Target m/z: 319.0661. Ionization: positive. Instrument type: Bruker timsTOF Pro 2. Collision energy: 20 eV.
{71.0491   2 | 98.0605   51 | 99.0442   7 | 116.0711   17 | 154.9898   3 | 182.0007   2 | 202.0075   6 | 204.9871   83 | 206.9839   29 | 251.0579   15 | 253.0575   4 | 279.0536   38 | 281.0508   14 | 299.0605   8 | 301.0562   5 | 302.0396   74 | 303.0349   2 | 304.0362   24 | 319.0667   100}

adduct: [M+H]+
neutral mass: 318.0583
formula: C13H13ClF2N2O3
precursor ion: C13H14ClF2N2O3+
fragments: 302.0396 C13H11ClF2NO3+; 279.0536 C13H12ClN2O3+; 251.0579 C12H12ClN2O2+; 204.9871 C8H4ClF2O2+; 98.0605 C5H8NO+
groups: amide; lactam; benzene ring; aryl chloride
smiles: O=C1CCC(NC(=O)c2cc(Cl)ccc2OC(F)F)CN1
name: 5-chloro-2-(difluoromethoxy)-N-(6-oxopiperidin-3-yl)benzamide
